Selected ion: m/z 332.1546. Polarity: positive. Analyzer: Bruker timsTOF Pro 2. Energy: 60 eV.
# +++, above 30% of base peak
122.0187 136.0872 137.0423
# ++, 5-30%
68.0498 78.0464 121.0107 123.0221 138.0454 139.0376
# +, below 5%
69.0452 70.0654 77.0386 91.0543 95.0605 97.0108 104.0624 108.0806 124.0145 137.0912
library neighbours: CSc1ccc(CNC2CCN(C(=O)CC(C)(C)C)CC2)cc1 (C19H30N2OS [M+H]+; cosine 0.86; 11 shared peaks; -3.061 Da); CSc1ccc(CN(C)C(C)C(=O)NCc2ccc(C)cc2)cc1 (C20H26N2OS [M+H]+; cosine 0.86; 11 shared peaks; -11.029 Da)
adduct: [M+H]+
candidate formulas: C13H28ClFNO3P (-1.9 ppm), C16H21N5OS (+1.9 ppm), C11H27FN3O3PS (-6.5 ppm), C16H18FN5O2 (+8.7 ppm); 42 CHNOPSFCl formulas within 10 ppm
formula: C16H21N5OS
smiles: n12nc(C)nc1C(NC(=O)NCc1ccc(SC)cc1)CCC2
